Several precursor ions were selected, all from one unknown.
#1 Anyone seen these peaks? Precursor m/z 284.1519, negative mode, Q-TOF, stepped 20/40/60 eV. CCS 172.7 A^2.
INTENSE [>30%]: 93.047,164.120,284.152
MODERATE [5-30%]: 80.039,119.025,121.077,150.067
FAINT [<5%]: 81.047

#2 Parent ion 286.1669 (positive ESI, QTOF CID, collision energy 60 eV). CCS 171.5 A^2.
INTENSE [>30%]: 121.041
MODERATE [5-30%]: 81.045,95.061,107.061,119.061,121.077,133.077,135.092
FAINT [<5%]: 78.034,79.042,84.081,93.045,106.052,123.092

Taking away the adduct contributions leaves 285.1592 from 284.1519 as [M-H]-; 285.1596 from 286.1669 as [M+H]+.
{"formula": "C15H19N5O", "fragments": "from the [M-H]- precursor, 164.120 C9H14N3-, 121.077 C7H9N2-, 119.025 C6H3N2O-, 93.047 C5H5N2-, 80.039 C4H4N2-", "smiles": "CN(CC1CCc2nccn2C1)C(=O)Nc1ccncc1"}
